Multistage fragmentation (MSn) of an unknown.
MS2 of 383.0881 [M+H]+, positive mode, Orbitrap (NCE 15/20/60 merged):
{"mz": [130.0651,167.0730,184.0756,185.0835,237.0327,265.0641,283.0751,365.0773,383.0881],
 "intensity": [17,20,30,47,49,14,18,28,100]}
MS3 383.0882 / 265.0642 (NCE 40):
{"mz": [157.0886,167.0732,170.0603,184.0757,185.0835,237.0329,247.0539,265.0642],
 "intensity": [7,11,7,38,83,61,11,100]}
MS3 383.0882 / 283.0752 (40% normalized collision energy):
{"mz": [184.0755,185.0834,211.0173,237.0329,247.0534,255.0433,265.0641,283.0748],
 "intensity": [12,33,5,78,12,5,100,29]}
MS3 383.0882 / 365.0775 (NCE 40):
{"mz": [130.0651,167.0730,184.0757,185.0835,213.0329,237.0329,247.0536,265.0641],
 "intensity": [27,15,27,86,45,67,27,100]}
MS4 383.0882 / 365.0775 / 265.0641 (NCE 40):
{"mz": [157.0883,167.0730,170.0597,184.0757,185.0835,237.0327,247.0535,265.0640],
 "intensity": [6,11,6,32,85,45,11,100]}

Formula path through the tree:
C14H18F3N2O5S+, minus C2H5F3O2 gives C12H13N2O3S+
C14H18F3N2O5S+, minus C2H3F3O gives C12H15N2O4S+
C14H18F3N2O5S+, minus H2O gives C14H16F3N2O4S+, minus C2H3F3O gives C12H13N2O3S+
Give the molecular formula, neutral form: C14H17F3N2O5S. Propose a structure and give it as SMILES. C(OC1CCCN(c2ccc(S(N)(=O)=O)cc2C(=O)O)C1)C(F)(F)F. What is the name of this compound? 5-sulfamoyl-2-[3-(2,2,2-trifluoroethoxy)piperidin-1-yl]benzoic acid.
